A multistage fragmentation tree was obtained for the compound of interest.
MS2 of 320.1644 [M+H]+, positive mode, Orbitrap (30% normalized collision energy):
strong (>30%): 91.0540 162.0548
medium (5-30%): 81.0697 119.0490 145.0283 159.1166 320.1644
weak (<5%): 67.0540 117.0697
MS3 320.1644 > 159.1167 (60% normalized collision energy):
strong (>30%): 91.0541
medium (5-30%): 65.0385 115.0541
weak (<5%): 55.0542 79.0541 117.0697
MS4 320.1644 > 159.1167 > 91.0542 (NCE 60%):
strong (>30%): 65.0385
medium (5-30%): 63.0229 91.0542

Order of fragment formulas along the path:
C21H22NO2+ -(C9H7NO2)-> C12H15+ -(C5H8)-> C7H7+
Formula	C21H21NO2
Smiles	O=C(NCC1(c2ccccc2)CCCC1)c1cc2ccccc2o1
